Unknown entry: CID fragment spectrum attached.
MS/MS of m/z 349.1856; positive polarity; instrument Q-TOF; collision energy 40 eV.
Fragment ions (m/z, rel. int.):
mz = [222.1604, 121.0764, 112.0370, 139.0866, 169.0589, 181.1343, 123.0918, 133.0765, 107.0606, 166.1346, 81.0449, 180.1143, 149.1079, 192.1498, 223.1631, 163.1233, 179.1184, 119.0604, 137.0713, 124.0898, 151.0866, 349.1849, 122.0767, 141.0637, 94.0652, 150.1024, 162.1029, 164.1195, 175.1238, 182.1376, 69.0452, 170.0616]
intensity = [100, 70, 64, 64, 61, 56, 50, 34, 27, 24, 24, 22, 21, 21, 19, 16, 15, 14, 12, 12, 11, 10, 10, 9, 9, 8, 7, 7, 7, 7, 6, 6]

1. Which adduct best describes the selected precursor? [M+H]+
2. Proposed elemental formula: C15H23F3N4O2
3. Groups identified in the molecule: amide; alcohol; tertiary amine; pyrrolidine; pyrazole; trifluoromethyl
4. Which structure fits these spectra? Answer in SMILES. c1(C2CN(CC(=O)NCC(F)(F)F)CC2CO)cnn(C(C)C)c1
